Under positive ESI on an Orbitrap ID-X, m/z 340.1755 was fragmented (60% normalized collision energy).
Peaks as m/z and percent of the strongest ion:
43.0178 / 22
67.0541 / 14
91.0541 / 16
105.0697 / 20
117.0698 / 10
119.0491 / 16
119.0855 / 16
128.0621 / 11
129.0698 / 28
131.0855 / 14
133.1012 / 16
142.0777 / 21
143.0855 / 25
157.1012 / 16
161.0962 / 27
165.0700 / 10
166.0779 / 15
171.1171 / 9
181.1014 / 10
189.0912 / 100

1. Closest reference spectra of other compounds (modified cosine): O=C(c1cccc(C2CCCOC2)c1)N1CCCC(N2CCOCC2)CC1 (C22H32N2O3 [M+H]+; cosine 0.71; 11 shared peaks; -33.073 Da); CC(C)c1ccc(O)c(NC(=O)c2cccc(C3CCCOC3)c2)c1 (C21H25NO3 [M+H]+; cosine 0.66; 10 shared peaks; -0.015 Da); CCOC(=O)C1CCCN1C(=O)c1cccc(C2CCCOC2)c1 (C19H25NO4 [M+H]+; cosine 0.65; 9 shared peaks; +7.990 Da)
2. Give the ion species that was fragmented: [M+NH4]+
3. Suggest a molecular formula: C17H22O6
4. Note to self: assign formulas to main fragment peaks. 189.0912 C12H13O2+; 161.0962 C11H13O+; 143.0855 C11H11+; 142.0777 C11H10+; 129.0698 C10H9+; 119.0855 C9H11+; 105.0697 C8H9+; 43.0178 C2H3O+
5. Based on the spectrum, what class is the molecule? Prenol lipids / Terpene lactones
6. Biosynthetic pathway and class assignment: Terpenoids > Sesquiterpenoids > Guaiane sesquiterpenoids
7. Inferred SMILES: C=C1C(O)CC2C(=C)CCC3C(OC(=O)C3(O)COC(C)=O)C12
8. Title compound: Solstitialin A 13-acetate
